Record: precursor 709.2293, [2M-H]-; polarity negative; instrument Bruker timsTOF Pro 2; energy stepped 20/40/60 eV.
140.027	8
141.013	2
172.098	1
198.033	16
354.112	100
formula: C17H22ClNO5
precursor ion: C34H43Cl2N2O10-
fragments: 354.112 C17H21ClNO5-, 198.033 C9H9ClNO2-, 140.027 C7H7ClN-
smiles: C1CC(C(CNC(=O)COc2ccc(Cl)c(C)c2)C(=O)O)CCO1
